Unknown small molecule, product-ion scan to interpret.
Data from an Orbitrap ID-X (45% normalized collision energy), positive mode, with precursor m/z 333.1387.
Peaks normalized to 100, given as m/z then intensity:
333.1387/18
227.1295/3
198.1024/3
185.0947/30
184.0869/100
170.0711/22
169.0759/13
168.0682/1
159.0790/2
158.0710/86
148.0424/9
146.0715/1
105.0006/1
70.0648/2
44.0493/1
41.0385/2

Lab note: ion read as [M+H]+, so M = 333.1387 - 1.0073 = 332.1314 Da.
My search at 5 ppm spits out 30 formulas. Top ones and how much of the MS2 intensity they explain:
C16H17F5N2 +0.7 ppm, 94%
C14H14F2N8 +1.4 ppm, 100%
C16H20N4O2S +2.2 ppm, 100%
C13H18F6N2O -2.7 ppm, 91%
Spectrum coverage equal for C16H20N4O2S and C14H14F2N8. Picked C16H20N4O2S, +2.2 ppm, RDBE 9.
Main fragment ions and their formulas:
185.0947 C11H11N3+, loss of C5H10NO2S
184.0869 C11H10N3+, loss of C5H11NO2S
170.0711 C10H8N3+, loss of C6H13NO2S
169.0759 C11H9N2+, loss of C5H12N2O2S
158.0710 C9H8N3+, loss of C7H13NO2S
Bond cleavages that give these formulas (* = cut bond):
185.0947 *C1CN(c2ncnc3ccccc23)C1
184.0869 *C1CN(c2ncnc3ccccc23)C1
170.0711 *CN(C*)c1ncnc2ccccc12
The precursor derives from N-methyl-N-{[1-(quinazolin-4-yl)azetidin-3-yl]methyl}cyclopropanesulfonamide (C16H20N4O2S), SMILES C1(CN(C)S(=O)(=O)C2CC2)CN(c2ncnc3ccccc23)C1.
